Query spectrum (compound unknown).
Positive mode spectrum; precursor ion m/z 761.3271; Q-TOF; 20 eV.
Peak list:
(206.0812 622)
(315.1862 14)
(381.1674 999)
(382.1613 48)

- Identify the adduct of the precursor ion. [2M+H]+
- Formula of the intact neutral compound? C19H20N6O3
- Structure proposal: Cn1nnnc1-c1cccc(NC(=O)C2CCCCN2C(=O)c2ccco2)c1
